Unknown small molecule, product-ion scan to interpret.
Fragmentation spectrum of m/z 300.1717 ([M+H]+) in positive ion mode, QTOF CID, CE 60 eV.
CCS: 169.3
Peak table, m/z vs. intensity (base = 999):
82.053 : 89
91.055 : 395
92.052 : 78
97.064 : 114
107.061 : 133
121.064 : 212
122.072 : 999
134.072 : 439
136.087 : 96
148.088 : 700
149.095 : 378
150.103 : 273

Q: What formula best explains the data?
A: C17H21N3O2
Q: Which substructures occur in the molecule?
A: ester; methoxy; benzene ring
Q: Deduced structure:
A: COC(=O)C1CCc2nnc(CCc3ccccc3)n2CC1
